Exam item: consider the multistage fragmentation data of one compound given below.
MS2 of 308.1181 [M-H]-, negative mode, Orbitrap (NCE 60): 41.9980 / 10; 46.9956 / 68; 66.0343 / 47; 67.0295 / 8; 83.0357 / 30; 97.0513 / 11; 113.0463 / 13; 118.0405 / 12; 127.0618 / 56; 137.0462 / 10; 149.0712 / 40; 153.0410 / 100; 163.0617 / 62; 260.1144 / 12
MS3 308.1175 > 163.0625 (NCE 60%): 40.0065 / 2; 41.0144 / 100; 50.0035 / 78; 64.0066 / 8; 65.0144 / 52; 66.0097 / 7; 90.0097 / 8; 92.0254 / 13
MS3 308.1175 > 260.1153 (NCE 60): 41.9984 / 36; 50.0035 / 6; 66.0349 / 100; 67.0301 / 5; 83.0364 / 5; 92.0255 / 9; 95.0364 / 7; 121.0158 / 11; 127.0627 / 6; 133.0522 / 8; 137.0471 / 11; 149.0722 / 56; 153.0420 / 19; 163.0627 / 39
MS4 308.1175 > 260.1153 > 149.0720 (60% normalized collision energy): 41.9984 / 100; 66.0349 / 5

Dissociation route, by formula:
C13H18N5O2S- -(C6H11NOS)-> C7H7N4O-
C13H18N5O2S- -(CH4S)-> C12H14N5O2- -(C4H5N3O)-> C8H9N2O-
formula: C13H19N5O2S
smiles: COCc1nc(NC(=O)C(CCSC)n2cccc2)n[nH]1
